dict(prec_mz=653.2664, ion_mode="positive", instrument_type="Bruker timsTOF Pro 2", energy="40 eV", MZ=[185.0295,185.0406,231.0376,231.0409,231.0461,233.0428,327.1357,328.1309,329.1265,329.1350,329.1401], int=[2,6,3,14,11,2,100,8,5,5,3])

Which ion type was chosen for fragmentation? [2M+H]+
Which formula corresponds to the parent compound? C15H22N2O4S
Parent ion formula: C30H45N4O8S2+
Assign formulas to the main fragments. 327.1357 C15H23N2O4S+
Functional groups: ester, sulfonamide, pyridine
Structure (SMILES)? CN(CC(=O)OC1CCCCCC1)S(=O)(=O)c1cccnc1
